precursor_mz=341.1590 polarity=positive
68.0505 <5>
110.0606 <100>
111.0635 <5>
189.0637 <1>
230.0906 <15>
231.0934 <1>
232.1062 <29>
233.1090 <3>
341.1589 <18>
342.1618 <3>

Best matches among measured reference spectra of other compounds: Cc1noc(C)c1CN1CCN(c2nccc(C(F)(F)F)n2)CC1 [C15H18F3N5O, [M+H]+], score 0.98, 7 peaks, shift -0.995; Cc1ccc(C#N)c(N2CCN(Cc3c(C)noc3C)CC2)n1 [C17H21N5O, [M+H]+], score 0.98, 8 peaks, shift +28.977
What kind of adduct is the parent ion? [M+H]+
Molecular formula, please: C16H19F3N4O
Candidate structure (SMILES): Cc1noc(C)c1CN1CCN(c2cccc(C(F)(F)F)n2)CC1
Can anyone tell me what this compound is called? 1-[(3,5-dimethyl-1,2-oxazol-4-yl)methyl]-4-[6-(trifluoromethyl)pyridin-2-yl]piperazine
MS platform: Bruker timsTOF Pro 2
Energy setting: 20 eV
CCS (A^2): 176.0
